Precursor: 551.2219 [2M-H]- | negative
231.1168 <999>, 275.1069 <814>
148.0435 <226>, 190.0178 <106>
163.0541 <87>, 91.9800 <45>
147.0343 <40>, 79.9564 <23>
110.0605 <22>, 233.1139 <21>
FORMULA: C11H20N2O4S
SMILES: O=C(O)C1CCN(S(=O)(=O)N2CCCCC2)CC1
NAME: 1-(piperidine-1-sulfonyl)piperidine-4-carboxylic acid
INSTRUMENT: Bruker timsTOF Pro 2
COLLISION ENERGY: 60 eV
CCS: 232.0
